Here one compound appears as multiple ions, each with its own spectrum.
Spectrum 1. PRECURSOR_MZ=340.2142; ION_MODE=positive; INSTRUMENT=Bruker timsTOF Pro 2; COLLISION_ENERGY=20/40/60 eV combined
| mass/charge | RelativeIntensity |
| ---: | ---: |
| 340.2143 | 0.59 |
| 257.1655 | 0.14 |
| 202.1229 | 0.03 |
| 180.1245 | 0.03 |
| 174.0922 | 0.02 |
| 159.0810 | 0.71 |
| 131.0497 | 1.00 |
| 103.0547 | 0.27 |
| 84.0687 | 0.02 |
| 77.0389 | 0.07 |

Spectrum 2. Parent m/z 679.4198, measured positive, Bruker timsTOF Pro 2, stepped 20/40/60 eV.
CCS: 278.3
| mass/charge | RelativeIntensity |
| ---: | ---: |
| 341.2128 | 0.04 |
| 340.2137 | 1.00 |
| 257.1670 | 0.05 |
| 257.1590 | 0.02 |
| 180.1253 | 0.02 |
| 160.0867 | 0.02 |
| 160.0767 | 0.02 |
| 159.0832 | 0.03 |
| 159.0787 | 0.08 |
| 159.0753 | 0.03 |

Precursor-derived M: 339.2069 from 340.2142 as [M+H]+; 339.2063 from 679.4198 as [2M+H]+.
Which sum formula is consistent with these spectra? C19H25N5O. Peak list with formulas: from the [2M+H]+ precursor, 340.2137 C19H26N5O+; 257.1670 C16H21N2O+; 159.0787 C11H11O+. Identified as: 1-(4-cyclobutylbenzoyl)-4-[(5-methyl-1H-1,2,4-triazol-3-yl)methyl]piperazine. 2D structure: Cc1nc(CN2CCN(C(=O)c3ccc(C4CCC4)cc3)CC2)n[nH]1.
